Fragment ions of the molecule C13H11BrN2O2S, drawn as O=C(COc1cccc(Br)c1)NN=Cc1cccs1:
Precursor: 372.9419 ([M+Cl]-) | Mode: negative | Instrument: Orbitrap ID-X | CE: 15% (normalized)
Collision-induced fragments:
Large (above 30% of base peak): 227.9657 [C8H7BrNO2-] / 336.9643 [C13H10BrN2O2S-]. Medium (5-30%): 170.9447 [C6H4BrO-]. Small (below 5%): 278.9597.
